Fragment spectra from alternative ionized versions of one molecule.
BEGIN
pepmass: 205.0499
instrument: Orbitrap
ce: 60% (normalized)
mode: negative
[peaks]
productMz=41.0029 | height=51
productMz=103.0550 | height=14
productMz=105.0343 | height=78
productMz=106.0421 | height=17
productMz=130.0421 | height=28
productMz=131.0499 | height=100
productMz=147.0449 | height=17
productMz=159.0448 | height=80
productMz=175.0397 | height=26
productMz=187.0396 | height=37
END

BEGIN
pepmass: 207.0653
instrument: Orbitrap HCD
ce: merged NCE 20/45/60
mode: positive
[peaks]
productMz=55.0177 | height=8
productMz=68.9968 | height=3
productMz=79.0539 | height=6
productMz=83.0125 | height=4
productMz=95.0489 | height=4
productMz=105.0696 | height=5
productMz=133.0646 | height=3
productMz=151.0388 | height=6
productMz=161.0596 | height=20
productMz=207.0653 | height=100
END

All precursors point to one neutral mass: 206.0572 from 205.0499 as [M-H]-, 206.0580 from 207.0653 as [M+H]+.
1. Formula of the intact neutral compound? C11H10O4
2. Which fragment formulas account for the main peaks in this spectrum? from the [M+H]+ precursor, 161.0596 C10H9O2+
3. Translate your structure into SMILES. Cc1cc(O)cc2c(=O)oc(CO)cc12
